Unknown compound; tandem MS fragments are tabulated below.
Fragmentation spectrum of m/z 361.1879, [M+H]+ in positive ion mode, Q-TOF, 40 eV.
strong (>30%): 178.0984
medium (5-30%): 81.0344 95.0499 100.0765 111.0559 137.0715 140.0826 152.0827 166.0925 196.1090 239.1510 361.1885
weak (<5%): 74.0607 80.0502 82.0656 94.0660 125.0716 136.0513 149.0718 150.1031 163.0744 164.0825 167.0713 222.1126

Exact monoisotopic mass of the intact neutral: 360.1798. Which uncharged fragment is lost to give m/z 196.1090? C9H11NO2. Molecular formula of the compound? C18H24N4O4. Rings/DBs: 9. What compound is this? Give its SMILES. CN(CC1CN(C(=O)CCc2ccoc2)CCO1)c1nccn(C)c1=O.
